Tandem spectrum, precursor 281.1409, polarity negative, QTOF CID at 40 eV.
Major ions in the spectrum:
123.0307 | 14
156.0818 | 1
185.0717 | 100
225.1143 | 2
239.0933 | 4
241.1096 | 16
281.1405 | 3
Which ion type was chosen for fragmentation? [M-H]-
Which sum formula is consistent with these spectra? C16H18N4O
List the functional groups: amide, benzene ring
Give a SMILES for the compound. Cc1nnc(NC(=O)c2ccc3c(c2)CCC3)n1C1CC1
